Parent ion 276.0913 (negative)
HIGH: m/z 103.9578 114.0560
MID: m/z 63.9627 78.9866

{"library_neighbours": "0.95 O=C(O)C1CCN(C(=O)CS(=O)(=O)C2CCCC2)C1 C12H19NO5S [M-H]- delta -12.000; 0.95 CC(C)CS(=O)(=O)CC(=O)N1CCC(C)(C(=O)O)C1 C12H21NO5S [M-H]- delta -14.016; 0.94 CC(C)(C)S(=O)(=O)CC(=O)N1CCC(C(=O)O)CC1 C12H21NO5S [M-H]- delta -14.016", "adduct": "[M-H]-", "formula": "C11H19NO5S", "fragments": "114.0560 C5H8NO2-; 103.9578 C2O3S-; 78.9866 CH3O2S-", "smiles": "CC(C)(C)S(=O)(=O)CC(=O)N1CCC(C(=O)O)C1", "instrument": "Bruker timsTOF Pro 2", "collision_energy": "60 eV", "ccs": "164.1"}
